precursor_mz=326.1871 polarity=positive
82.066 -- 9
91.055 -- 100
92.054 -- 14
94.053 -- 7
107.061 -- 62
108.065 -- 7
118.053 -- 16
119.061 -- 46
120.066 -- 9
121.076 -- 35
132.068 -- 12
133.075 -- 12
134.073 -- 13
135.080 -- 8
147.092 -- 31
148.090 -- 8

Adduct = [M+H]+
Candidate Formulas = C16H24FN3O3 (-1.1 ppm), C19H23N3O2 (+2.4 ppm), C16H27ClF3N (+4.3 ppm), C11H28ClN7S (-5.3 ppm), C12H20FN9O (+7.2 ppm); 28 CHNOPSFCl formulas within 10 ppm
Formula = C19H23N3O2
Fragments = 119.061 C7H7N2+; 107.061 C6H7N2+; 91.055 C7H7+
Smiles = Cc1ccc(OC(C)C(=O)N2CCC(c3ccncn3)CC2)cc1
Instrument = Bruker timsTOF Pro 2
Collision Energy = 60 eV
Ccs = 182.4
